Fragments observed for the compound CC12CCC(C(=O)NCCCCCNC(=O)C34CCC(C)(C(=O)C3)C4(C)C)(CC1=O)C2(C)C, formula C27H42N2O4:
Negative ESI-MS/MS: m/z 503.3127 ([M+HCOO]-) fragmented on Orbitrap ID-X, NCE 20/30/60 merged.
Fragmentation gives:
41.998 119
44.998 600
151.112 530
194.117 414
262.179 97
305.185 45
457.305 999
503.310 90
